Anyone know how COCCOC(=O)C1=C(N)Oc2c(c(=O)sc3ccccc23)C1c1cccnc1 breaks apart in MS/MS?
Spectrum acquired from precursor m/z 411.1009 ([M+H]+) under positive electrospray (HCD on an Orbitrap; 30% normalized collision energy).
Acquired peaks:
strong (>30%): 335.0488 [C18H11N2O3S+]
medium (5-30%): 79.0211 174.9698 191.9964 268.0430 [C15H10NO2S+] 291.0648
weak (<5%): 307.0540 [C17H11N2O2S+] 411.1018 [C21H19N2O5S+]
